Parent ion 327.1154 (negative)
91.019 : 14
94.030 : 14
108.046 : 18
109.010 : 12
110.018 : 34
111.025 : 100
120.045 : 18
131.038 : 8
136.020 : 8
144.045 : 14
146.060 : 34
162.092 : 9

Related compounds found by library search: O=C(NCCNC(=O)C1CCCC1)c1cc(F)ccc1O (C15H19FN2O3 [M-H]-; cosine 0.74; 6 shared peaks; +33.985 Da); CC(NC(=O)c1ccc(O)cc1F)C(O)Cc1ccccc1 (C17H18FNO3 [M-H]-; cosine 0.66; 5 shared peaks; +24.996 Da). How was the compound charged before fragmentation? [M-H]-. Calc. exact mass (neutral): 328.1223. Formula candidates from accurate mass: C18H17FN2O3 (+1.1 ppm), C12H18FN6O2P (+4.2 ppm), C14H26Cl2O4 (+5.7 ppm), C18H20ClF3 (+6.4 ppm), C11H20N8S2 (-7.8 ppm); 60 CHNOPSFCl formulas within 10 ppm. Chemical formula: C18H17FN2O3. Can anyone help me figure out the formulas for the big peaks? 146.060 C9H8NO-; 120.045 C7H6NO-; 111.025 C6H4FO-; 110.018 C6H3FO-; 108.046 C6H6NO-. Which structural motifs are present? amide, phenol, benzene ring, pyridine, piperidine, aryl fluoride. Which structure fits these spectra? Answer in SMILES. O=C(c1ccc(F)cc1O)N1CC2CC(C1)c1cccc(=O)n1C2. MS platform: Bruker timsTOF Pro 2. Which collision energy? 60 eV. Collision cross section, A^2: 174.2.
